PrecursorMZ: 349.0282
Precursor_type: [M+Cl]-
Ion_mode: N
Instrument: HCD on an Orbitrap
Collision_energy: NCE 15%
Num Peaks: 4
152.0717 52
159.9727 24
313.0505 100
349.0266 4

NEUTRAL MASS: 314.0589
CANDIDATE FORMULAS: C14H16Cl2N2O2 (-0.3 ppm), C8H13F3N6S2 (-2.3 ppm), C8H5F3N10O (-3.8 ppm); 42 CHNOPSFCl formulas within 5 ppm
FORMULA: C14H16Cl2N2O2
PRECURSOR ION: C14H16Cl3N2O2-
NEUTRAL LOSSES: ClH (hydrogen chloride) to 313.0505
RDBE: 7
SMILES: NC(=O)C1CCCCC1C(=O)Nc1ccc(Cl)c(Cl)c1
NAME: Lu AF21934
